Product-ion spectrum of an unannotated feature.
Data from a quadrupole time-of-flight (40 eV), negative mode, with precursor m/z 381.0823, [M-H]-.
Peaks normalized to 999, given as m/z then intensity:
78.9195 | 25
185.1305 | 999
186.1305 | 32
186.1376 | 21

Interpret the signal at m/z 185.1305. C9H17N2O2-. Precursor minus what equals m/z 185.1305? C8H5BrO. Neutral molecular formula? C17H23BrN2O3. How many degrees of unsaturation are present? 7. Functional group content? carboxylic acid; amide; tertiary amine; benzene ring; aryl bromide. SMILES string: CN(CC(=O)O)C1CCCN(C(=O)Cc2ccccc2Br)CC1.
